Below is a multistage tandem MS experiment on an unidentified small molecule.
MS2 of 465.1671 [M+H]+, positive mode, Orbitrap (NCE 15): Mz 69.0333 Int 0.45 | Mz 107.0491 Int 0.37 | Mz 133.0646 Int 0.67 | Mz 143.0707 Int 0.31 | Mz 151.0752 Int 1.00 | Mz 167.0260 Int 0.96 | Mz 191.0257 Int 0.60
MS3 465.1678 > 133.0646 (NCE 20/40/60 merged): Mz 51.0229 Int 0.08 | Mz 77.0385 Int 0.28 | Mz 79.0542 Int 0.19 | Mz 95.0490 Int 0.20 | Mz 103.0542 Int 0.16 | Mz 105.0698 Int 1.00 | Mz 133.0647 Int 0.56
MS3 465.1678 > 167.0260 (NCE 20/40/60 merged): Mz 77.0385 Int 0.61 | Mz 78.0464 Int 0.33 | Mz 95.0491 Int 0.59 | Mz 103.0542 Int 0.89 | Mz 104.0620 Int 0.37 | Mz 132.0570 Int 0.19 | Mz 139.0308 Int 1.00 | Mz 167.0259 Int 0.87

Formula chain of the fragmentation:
C24H30ClO7+ -(C15H21ClO6)-> C9H9O+
C24H30ClO7+ -(C15H22O6)-> C9H8ClO+
- Which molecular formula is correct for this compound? C24H29ClO7
- Which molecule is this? Bexagliflozin
- Structure, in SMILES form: OCC1OC(c2ccc(Cl)c(Cc3ccc(OCCOC4CC4)cc3)c2)C(O)C(O)C1O
